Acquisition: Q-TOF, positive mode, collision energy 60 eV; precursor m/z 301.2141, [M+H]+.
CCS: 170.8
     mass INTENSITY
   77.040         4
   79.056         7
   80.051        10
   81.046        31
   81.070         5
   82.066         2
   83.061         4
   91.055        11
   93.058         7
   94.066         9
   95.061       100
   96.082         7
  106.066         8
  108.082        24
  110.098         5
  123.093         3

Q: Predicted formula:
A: C16H24N6
Q: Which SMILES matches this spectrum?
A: Cn1ccnc1CN(Cc1cc[nH]n1)C1CC12CCNCC2
